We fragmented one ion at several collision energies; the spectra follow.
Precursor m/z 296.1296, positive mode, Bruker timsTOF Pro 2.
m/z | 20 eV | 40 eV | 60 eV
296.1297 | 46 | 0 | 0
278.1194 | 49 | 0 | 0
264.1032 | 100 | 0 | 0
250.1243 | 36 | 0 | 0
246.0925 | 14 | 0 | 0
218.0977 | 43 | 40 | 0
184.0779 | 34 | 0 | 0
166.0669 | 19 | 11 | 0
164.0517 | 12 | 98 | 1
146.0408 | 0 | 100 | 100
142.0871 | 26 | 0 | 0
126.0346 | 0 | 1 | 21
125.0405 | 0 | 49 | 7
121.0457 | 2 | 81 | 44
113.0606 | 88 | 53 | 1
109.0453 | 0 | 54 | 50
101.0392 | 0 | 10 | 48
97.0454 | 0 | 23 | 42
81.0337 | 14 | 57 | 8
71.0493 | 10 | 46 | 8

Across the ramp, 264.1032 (C14H15FNO3+) is the base peak at the low end and 146.0408 (C9H5FN+) at the high end.
{"adduct": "[M+H]+", "fragments": "278.1194 C15H17FNO3+, 264.1032 C14H15FNO3+, 250.1243 C14H17FNO2+, 246.0925 C14H13FNO2+, 218.0977 C13H13FNO+, 184.0779 C9H11FNO2+, 166.0669 C9H9FNO+, 164.0517 C9H7FNO+", "formula": "C15H18FNO4", "smiles": "COC1CC(C(=O)NCC(C(=O)O)c2ccc(F)cc2)C1"}
